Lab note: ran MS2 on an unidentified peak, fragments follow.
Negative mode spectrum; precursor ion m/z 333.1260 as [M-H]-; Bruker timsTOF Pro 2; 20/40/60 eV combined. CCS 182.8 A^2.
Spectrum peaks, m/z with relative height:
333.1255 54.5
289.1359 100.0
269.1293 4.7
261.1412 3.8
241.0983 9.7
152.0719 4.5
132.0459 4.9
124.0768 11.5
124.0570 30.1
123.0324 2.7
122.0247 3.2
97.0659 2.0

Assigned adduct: [M-H]-. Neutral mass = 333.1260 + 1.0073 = 334.1333 Da.
Taking C17H19FN2O4 from the 64 candidates at 10 ppm (+1.2 ppm error, RDBE 9).
Annotated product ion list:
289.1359 C16H18FN2O2-, loss of carbon dioxide (CO2)
269.1293 C16H17N2O2-, loss of CHFO2
261.1412 C15H18FN2O-, loss of C2O3
241.0983 C14H13N2O2-, loss of C3H5FO2
152.0719 C8H10NO2-, loss of C9H8FNO2
132.0459 C8H6NO-, loss of C9H12FNO3
124.0768 C7H10NO-, loss of C10H8FNO3
124.0570 C7H7FN-, loss of C10H11NO4
122.0247 C6H4NO2-, loss of C11H14FNO2
The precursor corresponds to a C17H19FN2O4 species with structure Cc1ccc(F)c(N2CCCC(NC(=O)C3(C(=O)O)CC3)C2=O)c1.
